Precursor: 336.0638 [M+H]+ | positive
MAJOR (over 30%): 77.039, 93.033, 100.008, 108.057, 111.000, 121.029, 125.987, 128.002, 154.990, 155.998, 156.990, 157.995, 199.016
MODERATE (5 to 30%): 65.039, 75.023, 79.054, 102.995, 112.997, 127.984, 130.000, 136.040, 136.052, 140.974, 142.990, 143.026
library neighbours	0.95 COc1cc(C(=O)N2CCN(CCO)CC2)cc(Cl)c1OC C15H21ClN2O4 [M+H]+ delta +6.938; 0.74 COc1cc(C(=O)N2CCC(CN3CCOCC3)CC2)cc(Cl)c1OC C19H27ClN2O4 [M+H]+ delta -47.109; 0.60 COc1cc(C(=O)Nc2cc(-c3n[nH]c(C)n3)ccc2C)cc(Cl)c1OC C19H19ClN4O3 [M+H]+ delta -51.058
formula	C16H14ClNO5
fragments	155.998 C7H5ClO2+, 154.990 C7H4ClO2+, 77.039 C6H5+
rdbe	10
smiles	COc1cc(C(=O)Nc2ccc3c(c2)OCO3)cc(Cl)c1OC
instrument	Bruker timsTOF Pro 2
collision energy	60 eV
ccs	178.3
